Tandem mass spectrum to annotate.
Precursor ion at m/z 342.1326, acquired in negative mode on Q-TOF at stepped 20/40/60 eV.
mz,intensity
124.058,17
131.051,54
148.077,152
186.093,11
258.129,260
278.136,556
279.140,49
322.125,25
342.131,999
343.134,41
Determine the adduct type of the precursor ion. [M-H]-
Give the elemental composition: C17H20F3NO3
What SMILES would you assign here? O=C(CCc1ccc(C(=O)O)cc1)NC1CCC(C(F)(F)F)CC1
